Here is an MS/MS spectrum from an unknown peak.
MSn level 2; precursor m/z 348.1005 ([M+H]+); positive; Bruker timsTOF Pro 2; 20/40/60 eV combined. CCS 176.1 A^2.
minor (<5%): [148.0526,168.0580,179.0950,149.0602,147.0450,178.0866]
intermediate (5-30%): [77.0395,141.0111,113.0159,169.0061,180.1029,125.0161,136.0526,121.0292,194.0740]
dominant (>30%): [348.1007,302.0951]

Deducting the [M+H]+ adduct from the precursor gives 348.1005 - 1.0073 = 347.0932 Da.
Of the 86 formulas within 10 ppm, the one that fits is C18H18ClNO4 (+2.3 ppm, RDBE 10).
Fragment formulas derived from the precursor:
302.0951 C17H17ClNO2+, loss of formic acid (or H2O + CO) (CH2O2)
169.0061 C8H6ClO2+, loss of C10H13NO2
141.0111 C7H6ClO+, loss of C11H13NO3
113.0159 C6H6Cl+, loss of C12H13NO4
77.0395 C6H5+, loss of C12H14ClNO4; phenyl
Give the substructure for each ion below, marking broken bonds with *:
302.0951 *C(c1cccc(Cl)c1)N(C)CC1COc2ccccc2O1
169.0061 *C(C(=O)O)c1cccc(Cl)c1
113.0159 *c1cccc(Cl)c1
Which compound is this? 2-(3-chlorophenyl)-2-{[(2,3-dihydro-1,4-benzodioxin-2-yl)methyl](methyl)amino}acetic acid, C18H18ClNO4, SMILES C(C1COc2ccccc2O1)N(C)C(C(=O)O)c1cccc(Cl)c1.
